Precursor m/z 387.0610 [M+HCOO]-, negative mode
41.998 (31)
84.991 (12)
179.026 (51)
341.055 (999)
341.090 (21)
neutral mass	342.0628
formula	C15H10F4N2O3
diagnostic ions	41.998 = cyanate
groups	amide; benzene ring; trifluoromethyl; aryl fluoride
name	2-fluoro-5-[2-(trifluoromethoxy)benzamido]benzamide
smiles	O=C(Nc1ccc(F)c(C(N)=O)c1)c1ccccc1OC(F)(F)F
instrument	Orbitrap ID-X
collision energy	NCE 20%
